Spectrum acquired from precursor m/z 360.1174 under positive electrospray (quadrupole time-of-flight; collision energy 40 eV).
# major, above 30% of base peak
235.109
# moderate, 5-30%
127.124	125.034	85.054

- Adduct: [M+H]+
- MolecularFormula: C15H16F3N3O4
- Resolved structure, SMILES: O(Cc1nnc(C2(OC)CCOC2)o1)c1ccc(C(F)(F)F)nc1C
